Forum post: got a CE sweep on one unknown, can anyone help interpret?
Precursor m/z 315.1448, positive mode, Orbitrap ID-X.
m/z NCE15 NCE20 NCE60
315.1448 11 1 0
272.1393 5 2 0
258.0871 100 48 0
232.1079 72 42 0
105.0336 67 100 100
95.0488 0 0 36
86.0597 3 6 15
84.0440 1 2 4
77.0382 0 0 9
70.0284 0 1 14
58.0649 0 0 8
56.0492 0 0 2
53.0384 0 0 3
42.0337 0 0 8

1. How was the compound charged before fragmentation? [M+H]+
2. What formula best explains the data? C16H18N4O3
3. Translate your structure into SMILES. O=C(NC1CC1)N1CCOC(c2noc(-c3ccccc3)n2)C1
